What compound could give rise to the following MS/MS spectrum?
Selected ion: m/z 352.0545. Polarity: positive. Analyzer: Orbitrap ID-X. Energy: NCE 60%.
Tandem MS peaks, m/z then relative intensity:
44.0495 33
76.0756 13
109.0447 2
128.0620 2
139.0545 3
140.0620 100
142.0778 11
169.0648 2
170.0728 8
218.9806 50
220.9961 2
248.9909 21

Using [M+H]+, the arithmetic 352.0545 - 1.0073 gives 351.0472 Da for M.
The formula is C16H18BrNO3 (+0.6 ppm, RDBE 8).
Which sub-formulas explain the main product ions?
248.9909 C12H10BrO+, loss of C4H9NO2
218.9806 C11H8Br+, loss of C5H11NO3
140.0620 C11H8+, loss of C5H11BrNO3
76.0756 C3H10NO+, loss of C13H9BrO2
44.0495 C2H6N+, loss of C14H13BrO3
Assigned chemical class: Benzenoids > Naphthalenes
ID: c1(OC)ccc2cc(Br)ccc2c1CC(=O)NCCOC  FORMULA: C16H18BrNO3
